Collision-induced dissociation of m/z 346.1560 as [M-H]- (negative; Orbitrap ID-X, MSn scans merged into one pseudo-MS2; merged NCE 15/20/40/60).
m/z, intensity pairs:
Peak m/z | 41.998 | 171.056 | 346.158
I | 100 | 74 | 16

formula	C21H21N3O2
groups	urea, benzene ring, indole, pyrrolidine
smiles	C1CN(C(=O)NCc2cccc3cc[nH]c23)CC12OCc1ccccc12
